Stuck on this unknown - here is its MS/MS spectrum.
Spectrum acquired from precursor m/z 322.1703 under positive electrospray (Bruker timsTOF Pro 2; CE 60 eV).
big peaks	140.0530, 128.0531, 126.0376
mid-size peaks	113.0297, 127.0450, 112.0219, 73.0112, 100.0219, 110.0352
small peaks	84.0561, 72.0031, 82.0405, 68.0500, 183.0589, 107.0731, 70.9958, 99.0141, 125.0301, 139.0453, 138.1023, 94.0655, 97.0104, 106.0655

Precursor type [M+H]+; M(neutral) = 322.1703 - 1.0073 = 321.1630 Da.
26 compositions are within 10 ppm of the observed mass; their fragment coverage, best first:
C12H24FN5O2S -1.4 ppm, 99%
C15H23N5OS +2.2 ppm, 99%
C13H28N3O2PS -3.0 ppm, 99%
C14H28ClN3OS -3.5 ppm, 96%
C12H27N5OS2 -8.3 ppm, 96%
Equal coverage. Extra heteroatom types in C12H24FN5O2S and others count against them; C15H23N5OS stands (+2.2 ppm, RDBE 7).
Fragment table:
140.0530 C7H10NS+, loss of C8H14N4O
128.0531 C6H10NS+, loss of C9H14N4O
127.0450 C6H9NS+, loss of C9H15N4O
126.0376 C6H8NS+, loss of C9H16N4O
113.0297 C5H7NS+, loss of C10H17N4O
112.0219 C5H6NS+, loss of C10H18N4O
110.0352 C4H4N3O+, loss of C11H20N2S
100.0219 C4H6NS+, loss of C11H18N4O
84.0561 C3H6N3+, loss of C12H18N2OS
Proposed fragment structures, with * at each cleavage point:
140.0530 *CC(C)c1nc(C)cs1
128.0531 *C(C)c1nc(C)cs1
127.0450 *C(C)c1nc(C)cs1
126.0376 *C(C)c1nc(C)cs1
Top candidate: 1-[2-(4-methyl-1,3-thiazol-2-yl)propyl]-3-[1-(2-methylpropyl)-1H-pyrazol-4-yl]urea, C15H23N5OS, SMILES c1(C(C)CNC(=O)Nc2cnn(CC(C)C)c2)nc(C)cs1
